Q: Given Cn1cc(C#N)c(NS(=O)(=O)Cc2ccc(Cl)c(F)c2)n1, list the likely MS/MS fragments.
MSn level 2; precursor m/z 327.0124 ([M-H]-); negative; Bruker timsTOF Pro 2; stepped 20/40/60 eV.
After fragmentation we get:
tall: [327.0127	184.0059	119.0358	120.0435]
medium: [92.0245	263.0505	90.0088]
short: [128.9909	77.0135	204.9524	248.0283]
